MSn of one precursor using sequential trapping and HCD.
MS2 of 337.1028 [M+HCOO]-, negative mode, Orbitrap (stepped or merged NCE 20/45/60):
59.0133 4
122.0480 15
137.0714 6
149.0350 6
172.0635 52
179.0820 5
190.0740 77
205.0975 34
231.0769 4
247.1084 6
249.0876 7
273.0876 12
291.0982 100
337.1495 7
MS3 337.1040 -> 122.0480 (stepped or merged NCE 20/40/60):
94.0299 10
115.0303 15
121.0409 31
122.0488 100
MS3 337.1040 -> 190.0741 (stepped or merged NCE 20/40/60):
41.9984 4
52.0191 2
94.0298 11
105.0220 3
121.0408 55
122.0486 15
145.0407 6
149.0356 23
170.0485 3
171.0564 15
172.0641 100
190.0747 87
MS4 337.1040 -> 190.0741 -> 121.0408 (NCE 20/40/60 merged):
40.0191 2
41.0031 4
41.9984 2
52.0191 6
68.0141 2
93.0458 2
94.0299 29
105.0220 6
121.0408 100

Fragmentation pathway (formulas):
C15H17N2O7- -(C5H7O5)-> C10H10N2O2-
Formula	C14H16N2O5
Smiles	COc1ccc(NC(C)=O)c(NC(=O)C2CC2C(=O)O)c1
